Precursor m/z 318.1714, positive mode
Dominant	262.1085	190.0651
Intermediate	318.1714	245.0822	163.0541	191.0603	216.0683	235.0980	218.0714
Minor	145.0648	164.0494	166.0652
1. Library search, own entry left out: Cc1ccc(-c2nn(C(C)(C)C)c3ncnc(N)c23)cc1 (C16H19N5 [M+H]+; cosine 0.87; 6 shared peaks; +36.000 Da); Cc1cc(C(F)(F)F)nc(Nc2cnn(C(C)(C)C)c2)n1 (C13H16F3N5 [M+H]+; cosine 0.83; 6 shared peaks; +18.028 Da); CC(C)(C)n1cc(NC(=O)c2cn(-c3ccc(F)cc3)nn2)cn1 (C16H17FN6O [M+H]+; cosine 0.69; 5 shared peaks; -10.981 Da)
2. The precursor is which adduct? [M+H]+
3. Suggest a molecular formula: C19H19N5
4. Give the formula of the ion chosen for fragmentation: C19H20N5+
5. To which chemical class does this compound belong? Naphthalenes
6. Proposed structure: CC(C)(C)n1nc(-c2cccc3ccccc23)c2c(N)ncnc21
7. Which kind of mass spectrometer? Orbitrap ID-X, MSn scans merged into one pseudo-MS2
8. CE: stepped or merged NCE 20/30/40/60
